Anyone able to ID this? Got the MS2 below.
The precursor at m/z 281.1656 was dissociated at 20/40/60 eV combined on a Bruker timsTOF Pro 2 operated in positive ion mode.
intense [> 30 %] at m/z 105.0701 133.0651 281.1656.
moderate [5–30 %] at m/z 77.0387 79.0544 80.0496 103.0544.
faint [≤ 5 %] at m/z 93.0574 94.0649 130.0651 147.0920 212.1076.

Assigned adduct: [M+H]+. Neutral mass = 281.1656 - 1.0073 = 280.1583 Da.
The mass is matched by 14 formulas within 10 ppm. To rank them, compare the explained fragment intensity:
C15H21FN2O2 -1.4 ppm, 99%
C18H20N2O +2.7 ppm, 99%
C15H24N2OS -9.3 ppm, 99%
C16H25O2P -3.2 ppm, 93%
C17H25ClO -3.8 ppm, 93%
Equal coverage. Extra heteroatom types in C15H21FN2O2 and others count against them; C18H20N2O stands (+2.7 ppm, RDBE 10).
Major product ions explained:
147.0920 C9H11N2+, loss of C9H10O
133.0651 C9H9O+, loss of C9H12N2
105.0701 C8H9+, loss of C10H12N2O
103.0544 C8H7+, loss of C10H14N2O
80.0496 C5H6N+, loss of C13H15NO
77.0387 C6H5+, loss of C12H16N2O; phenyl
On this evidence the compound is 4-[1-(2,5-dimethylbenzoyl)pyrrolidin-2-yl]pyridine (C18H20N2O), SMILES Cc1ccc(C)c(C(=O)N2CCCC2c2ccncc2)c1.
